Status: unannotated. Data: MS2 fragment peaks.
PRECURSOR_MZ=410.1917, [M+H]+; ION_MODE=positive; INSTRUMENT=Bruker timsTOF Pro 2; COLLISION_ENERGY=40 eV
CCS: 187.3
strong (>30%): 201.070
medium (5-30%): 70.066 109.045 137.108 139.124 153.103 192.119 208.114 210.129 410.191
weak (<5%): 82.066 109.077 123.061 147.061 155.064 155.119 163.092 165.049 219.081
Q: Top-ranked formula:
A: C20H28FN3O3S
Q: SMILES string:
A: CCc1nn(C)c(CC)c1S(=O)(=O)N1CCC(CO)(Cc2ccc(F)cc2)C1
